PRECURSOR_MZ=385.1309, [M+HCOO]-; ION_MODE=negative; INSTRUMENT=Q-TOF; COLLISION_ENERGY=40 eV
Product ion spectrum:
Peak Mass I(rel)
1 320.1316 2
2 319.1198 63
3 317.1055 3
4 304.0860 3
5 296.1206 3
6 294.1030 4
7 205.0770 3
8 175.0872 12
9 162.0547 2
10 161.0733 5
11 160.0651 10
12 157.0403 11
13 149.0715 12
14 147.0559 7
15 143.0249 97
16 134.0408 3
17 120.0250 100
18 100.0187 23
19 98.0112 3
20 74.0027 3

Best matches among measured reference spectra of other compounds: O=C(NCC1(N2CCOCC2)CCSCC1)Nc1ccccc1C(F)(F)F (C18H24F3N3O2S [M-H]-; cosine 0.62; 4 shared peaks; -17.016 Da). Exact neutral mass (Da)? 340.1336. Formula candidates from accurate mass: C18H17FN4O2 (-2.5 ppm), C15H26F2O2S2 (-4.5 ppm), C10H18F2N6O5 (+5.9 ppm), C17H22ClFN2O2 (-7.9 ppm), C14H29O3PS2 (+9.2 ppm); 64 CHNOPSFCl formulas within 10 ppm. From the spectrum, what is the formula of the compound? C18H17FN4O2. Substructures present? amide, aniline nitrogen, nitrile, benzene ring, aryl fluoride. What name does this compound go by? 2-[1-(3-{[(3-cyano-4-fluorophenyl)methyl]amino}phenyl)-N-methylformamido]acetamide. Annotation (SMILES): CN(CC(N)=O)C(=O)c1cccc(NCc2ccc(F)c(C#N)c2)c1.
